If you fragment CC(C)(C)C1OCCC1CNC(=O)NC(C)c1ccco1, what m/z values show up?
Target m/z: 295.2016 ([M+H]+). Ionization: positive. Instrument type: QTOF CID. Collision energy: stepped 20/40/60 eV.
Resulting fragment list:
strong (> 30 %)	95.0499 158.1547
medium (5–30 %)	201.1604 184.1339 295.2022 67.0545 99.0561
